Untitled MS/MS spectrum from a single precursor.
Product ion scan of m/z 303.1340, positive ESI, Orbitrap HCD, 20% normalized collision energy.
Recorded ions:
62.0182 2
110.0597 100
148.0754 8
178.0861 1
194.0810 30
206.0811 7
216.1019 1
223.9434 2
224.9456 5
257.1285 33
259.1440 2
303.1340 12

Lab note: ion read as [M+H]+, so M = 303.1340 - 1.0073 = 302.1267 Da.
Considering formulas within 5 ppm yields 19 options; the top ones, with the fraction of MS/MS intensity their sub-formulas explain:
C16H18N2O4 +0.2 ppm, 95%
C9H18N8O2S -2.0 ppm, 77%
C10H19N6O3P +3.6 ppm, 77%
Top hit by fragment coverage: C16H18N2O4 [+0.2 ppm, RDBE 9]
Assign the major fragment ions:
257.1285 C15H17N2O2+, loss of formic acid (or H2O + CO) (CH2O2)
206.0811 C11H12NO3+, loss of C5H7NO
194.0810 C10H12NO3+, loss of C6H7NO
148.0754 C9H10NO+, loss of C7H9NO3
110.0597 C6H8NO+, loss of C10H11NO3
Fragment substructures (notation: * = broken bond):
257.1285 *C1c2ccccc2OCCN1Cc1nc(C)c(C)o1
206.0811 *CN1CCOc2ccccc2C1C(=O)O
194.0810 *N1CCOc2ccccc2C1C(=O)O
148.0754 *C1c2ccccc2OCCN1*
The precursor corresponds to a C16H18N2O4 species with structure Cc1nc(CN2CCOc3ccccc3C2C(=O)O)oc1C.
